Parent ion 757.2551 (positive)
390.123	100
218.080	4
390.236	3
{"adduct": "[2M+Na]+", "formula": "C20H18FN3O3", "groups": "lactam, benzene ring, aryl fluoride", "smiles": "Cc1ccc(-c2noc(CCN3C(=O)C(C)Oc4ccccc43)n2)cc1F", "instrument": "Bruker timsTOF Pro 2", "collision_energy": "60 eV", "ccs": "261.3"}
